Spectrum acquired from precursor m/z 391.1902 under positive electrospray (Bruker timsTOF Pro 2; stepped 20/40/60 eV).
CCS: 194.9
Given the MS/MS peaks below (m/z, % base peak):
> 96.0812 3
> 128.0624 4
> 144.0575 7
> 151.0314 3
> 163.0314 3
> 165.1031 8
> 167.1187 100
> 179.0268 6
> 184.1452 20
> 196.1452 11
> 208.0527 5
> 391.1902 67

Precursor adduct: [M+H]+
Neutral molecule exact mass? 390.1823
The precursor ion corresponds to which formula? C20H28ClN4O2+
Which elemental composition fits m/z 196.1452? C10H18N3O+
Proposed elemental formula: C20H27ClN4O2
How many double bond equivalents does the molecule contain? 9
Structure, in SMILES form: O=C(NCCN1CC2CCCCN2C1=O)C1CNCC1c1ccc(Cl)cc1
